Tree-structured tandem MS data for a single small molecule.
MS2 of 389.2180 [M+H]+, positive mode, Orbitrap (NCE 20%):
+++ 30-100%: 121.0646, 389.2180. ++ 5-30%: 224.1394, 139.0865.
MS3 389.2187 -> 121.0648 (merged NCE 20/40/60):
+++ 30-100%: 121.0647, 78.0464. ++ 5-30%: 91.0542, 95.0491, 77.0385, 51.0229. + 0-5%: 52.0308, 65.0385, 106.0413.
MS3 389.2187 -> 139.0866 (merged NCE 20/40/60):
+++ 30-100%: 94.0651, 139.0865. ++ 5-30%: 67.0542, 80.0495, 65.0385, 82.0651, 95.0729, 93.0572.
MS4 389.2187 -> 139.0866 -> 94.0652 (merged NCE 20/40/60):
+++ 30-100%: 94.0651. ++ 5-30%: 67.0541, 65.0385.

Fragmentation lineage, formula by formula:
C20H29N4O4+ -(C12H20N4O3)-> C8H9O+
C20H29N4O4+ -(C13H18N2O3)-> C7H11N2O+ -(CH3NO)-> C6H8N+
Suggest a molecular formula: C20H28N4O4
What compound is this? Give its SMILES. COc1ccc(CNC(=O)CN2CCC(N3C(=O)OC4CNCC43)CC2)cc1
